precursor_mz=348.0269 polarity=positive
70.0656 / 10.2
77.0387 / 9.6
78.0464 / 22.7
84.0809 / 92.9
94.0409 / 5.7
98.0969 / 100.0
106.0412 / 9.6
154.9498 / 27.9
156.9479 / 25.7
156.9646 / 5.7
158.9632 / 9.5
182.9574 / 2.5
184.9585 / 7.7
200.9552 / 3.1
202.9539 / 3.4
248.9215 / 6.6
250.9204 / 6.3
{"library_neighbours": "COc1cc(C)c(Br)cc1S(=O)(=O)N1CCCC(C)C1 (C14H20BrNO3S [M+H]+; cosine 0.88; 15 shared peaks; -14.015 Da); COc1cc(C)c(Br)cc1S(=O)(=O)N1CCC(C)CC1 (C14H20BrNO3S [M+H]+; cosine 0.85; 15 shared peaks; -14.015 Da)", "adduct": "[M+H]+", "formula": "C13H18BrNO3S", "diagnostic_ions": "84.0809 = tetrahydropyridinium (piperidine type); 77.0387 = phenyl", "groups": "methoxy; sulfonamide; benzene ring; piperidine; aryl bromide", "smiles": "CC1CCCN(S(=O)(=O)c2cc(Br)ccc2OC)C1", "instrument": "Bruker timsTOF Pro 2", "collision_energy": "40 eV", "ccs": "164.5"}
